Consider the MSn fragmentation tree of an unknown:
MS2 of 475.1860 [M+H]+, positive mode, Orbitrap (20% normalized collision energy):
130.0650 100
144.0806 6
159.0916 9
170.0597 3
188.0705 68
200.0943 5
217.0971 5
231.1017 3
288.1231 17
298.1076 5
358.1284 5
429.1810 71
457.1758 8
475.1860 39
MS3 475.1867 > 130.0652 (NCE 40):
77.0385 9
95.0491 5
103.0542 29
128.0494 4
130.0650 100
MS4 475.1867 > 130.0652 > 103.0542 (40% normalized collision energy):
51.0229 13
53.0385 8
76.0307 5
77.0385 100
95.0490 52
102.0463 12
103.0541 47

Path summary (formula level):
C27H27N2O6+ -(C18H19NO6)-> C9H8N+ -(CHN)-> C8H7+
Formula: C27H26N2O6
Class: Carboxylic acids and derivatives
Smiles: Cc1c(OCC(=O)NC(Cc2c[nH]c3ccccc23)C(=O)O)ccc2c3c(c(=O)oc12)CCCC3
Name: EiM07-17243
